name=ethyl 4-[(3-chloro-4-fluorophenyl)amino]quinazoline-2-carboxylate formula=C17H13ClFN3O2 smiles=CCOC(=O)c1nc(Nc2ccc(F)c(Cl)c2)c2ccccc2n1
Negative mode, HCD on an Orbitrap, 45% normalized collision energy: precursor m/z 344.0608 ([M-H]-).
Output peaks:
**Intense** 272.0396 [C14H8ClFN3-]
**Moderate** 144.0017 [C6H4ClFN-], 245.0287, 344.0617 [C17H12ClFN3O2-]
**Faint** 117.0453
